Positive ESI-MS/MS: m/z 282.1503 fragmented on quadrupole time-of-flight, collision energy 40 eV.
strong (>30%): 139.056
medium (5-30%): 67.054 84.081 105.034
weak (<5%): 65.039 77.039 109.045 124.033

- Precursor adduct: [M+H]+
- Which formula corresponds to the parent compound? C15H20FNO3
- Compound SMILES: COCC1CCC1NC(=O)Cc1ccc(OC)c(F)c1
- Name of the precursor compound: 2-(3-fluoro-4-methoxyphenyl)-N-[(1R,2S)-2-(methoxymethyl)cyclobutyl]acetamide
